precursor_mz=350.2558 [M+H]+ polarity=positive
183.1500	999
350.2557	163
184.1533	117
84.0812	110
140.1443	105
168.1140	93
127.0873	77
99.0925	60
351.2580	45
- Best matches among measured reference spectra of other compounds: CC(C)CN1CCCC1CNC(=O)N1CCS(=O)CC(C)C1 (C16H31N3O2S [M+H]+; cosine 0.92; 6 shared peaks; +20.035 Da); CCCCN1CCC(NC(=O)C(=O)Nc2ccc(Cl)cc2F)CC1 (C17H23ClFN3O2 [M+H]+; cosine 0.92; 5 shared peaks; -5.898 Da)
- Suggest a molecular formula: C18H31N5O2
- Precursor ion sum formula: C18H32N5O2+
- Identify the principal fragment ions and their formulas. 183.1500 C10H19N2O+, 140.1443 C9H18N+, 84.0812 C5H10N+
- Give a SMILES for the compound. CC(C)CN1CCC(NC(=O)N2CCN(Cc3ccon3)CC2)CC1
- Instrument: Bruker timsTOF Pro 2
- Collision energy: 20/40/60 eV combined
- Collision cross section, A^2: 187.1
